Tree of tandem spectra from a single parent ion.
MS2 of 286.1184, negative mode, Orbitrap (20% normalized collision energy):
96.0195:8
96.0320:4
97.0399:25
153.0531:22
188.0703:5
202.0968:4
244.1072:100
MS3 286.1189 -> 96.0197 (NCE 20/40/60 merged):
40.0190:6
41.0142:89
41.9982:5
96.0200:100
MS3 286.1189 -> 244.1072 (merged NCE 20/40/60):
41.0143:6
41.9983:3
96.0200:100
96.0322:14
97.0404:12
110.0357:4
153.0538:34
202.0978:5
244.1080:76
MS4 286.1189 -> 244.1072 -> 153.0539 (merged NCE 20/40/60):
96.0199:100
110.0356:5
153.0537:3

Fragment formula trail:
C15H16N3O3- -(C2H2O)-> C13H14N3O2- -(C7H7)-> C6H7N3O2-
Adduct	[M-H]-
Formula	C15H17N3O3
Smiles	CC(=O)NC(Cc1ccccc1)C(=O)Nc1cc(C)on1
